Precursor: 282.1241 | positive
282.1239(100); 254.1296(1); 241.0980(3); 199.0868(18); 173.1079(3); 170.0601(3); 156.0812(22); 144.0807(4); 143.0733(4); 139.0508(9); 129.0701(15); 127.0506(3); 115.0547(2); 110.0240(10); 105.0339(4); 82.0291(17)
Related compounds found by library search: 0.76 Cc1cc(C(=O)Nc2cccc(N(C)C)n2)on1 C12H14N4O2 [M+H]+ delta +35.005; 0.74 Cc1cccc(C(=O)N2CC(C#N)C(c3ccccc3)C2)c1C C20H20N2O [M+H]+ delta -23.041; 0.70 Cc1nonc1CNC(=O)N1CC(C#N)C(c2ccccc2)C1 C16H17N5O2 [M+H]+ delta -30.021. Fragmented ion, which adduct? [M+H]+. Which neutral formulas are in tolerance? C16H15N3O2 (+1.4 ppm), C11H18F3N3S (-1.9 ppm), C10H21Cl2N5 (-2.1 ppm), C11H21FNO4P (-8.5 ppm); 22 CHNOPSFCl formulas within 10 ppm. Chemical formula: C16H15N3O2. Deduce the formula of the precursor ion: C16H16N3O2+. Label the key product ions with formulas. 199.0868 C12H11N2O+; 156.0812 C11H10N+; 144.0807 C10H10N+; 143.0733 C10H9N+; 139.0508 C6H7N2O2+; 129.0701 C10H9+; 110.0240 C5H4NO2+; 82.0291 C4H4NO+. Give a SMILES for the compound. Cc1cc(C(=O)N2CC(C#N)C(c3ccccc3)C2)on1. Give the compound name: (3S,4R)-1-(3-methyl-1,2-oxazole-5-carbonyl)-4-phenylpyrrolidine-3-carbonitrile. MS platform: Bruker timsTOF Pro 2. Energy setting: 20 eV. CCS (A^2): 169.8.
